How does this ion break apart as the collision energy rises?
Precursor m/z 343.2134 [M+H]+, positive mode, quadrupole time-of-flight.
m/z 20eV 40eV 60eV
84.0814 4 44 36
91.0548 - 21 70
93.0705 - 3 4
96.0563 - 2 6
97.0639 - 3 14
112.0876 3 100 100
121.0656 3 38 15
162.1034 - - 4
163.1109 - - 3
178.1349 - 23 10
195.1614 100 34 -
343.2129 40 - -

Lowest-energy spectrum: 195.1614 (C10H19N4+) on top. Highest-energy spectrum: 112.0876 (C5H10N3+) on top.
FRAGMENTS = 195.1614 C10H19N4+, 178.1349 C10H16N3+, 121.0656 C8H9O+, 112.0876 C5H10N3+, 97.0639 C6H9O+, 91.0548 C7H7+, 84.0814 C5H10N+
FORMULA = C19H26N4O2
SMILES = COc1ccccc1CC(=O)N1CCCCC1c1n[nH]c(C(C)C)n1
